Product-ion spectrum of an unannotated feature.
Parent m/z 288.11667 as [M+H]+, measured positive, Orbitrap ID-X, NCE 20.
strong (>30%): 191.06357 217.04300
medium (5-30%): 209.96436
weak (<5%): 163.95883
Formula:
C15H17N3OS
Annotation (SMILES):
Cc1nc(-c2ccccc2NC(=O)NC2CCC2)cs1
